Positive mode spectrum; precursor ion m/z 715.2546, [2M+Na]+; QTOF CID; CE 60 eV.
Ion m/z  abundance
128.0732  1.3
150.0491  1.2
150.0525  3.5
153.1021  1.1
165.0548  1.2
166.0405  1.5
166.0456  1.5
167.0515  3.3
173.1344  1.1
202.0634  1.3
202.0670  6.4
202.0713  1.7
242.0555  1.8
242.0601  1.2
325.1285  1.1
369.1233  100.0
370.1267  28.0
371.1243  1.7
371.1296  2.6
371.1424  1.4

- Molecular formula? C18H19FN2O4
- Identify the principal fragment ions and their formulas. 150.0525 C6H9NNaO2+
- How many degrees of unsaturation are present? 10
- Substructures: carboxylic acid, amide, benzene ring, morpholine, aryl fluoride
- Can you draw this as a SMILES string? Cn1c(C(=O)N2CCOC(C)(C(=O)O)C2)ccc1-c1ccc(F)cc1
